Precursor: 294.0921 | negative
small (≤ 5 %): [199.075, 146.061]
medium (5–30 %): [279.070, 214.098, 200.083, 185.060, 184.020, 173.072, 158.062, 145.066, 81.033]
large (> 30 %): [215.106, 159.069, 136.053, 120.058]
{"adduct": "[M-H]-", "neutral_mass": "295.0991", "candidate_formulas": "C13H17N3O3S (+1.1 ppm), C10H15F2N3O5 (+4.7 ppm), C9H19ClN5O2P (+9.8 ppm); 36 CHNOPSFCl formulas within 10 ppm", "formula": "C13H17N3O3S", "groups": "methoxy; sulfonamide; benzene ring; pyrazole", "smiles": "COc1c(C)cc(S(=O)(=O)Nc2ccnn2C)cc1C", "instrument": "Bruker timsTOF Pro 2", "collision_energy": "40 eV", "ccs": "169.2"}
